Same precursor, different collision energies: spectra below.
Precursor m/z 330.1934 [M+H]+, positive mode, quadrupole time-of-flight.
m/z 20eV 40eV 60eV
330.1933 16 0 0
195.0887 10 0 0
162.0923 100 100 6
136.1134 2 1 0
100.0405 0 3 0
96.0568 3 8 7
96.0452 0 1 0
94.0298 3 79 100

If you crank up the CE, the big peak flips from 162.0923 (C10H12NO+) to 94.0298 (C5H4NO+).
1. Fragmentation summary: 195.0887 C8H11N4O2+, 162.0923 C10H12NO+, 94.0298 C5H4NO+
2. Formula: C17H23N5O2
3. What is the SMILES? COC1CC(c2ncn[nH]2)N(C(=O)c2cccn2C2CCCC2)C1
4. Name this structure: 5-[(2S,4R)-1-(1-cyclopentyl-1H-pyrrole-2-carbonyl)-4-methoxypyrrolidin-2-yl]-1H-1,2,4-triazole
